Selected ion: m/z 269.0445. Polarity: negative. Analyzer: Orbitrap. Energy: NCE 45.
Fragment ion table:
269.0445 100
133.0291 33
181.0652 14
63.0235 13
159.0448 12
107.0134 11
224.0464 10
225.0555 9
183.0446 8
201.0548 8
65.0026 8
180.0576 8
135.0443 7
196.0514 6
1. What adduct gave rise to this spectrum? [M-H]-
2. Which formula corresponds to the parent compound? C15H10O5
3. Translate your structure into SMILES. O=c1c(-c2ccc(O)cc2)coc2cc(O)cc(O)c12
4. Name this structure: genistein
